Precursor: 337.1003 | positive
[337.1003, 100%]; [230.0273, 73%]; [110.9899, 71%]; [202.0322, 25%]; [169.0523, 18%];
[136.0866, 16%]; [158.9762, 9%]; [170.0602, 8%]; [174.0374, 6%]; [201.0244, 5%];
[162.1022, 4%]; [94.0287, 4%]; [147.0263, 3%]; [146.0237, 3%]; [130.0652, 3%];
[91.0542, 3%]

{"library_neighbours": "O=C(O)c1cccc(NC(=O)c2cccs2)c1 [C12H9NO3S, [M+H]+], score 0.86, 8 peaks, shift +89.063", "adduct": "[M+H]+", "formula": "C19H16N2O2S", "fragments": "230.0273 C12H8NO2S+, 202.0322 C11H8NOS+, 110.9899 C5H3OS+", "groups": "amide; benzene ring; thiophene", "smiles": "Cc1cccc(NC(=O)c2cccc(NC(=O)c3cccs3)c2)c1", "instrument": "Orbitrap ID-X", "collision_energy": "stepped or merged NCE 15/20/30/60"}
